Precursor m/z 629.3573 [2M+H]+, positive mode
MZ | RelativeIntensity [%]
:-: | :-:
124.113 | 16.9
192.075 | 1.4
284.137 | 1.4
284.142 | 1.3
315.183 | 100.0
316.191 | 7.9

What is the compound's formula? C17H22N4O2. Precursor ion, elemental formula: C34H45N8O4+. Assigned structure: COc1ccc(-c2nnc(NC3CC4CCC(C3)N4C)o2)cc1. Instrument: Bruker timsTOF Pro 2. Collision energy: 40 eV. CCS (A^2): 272.3.
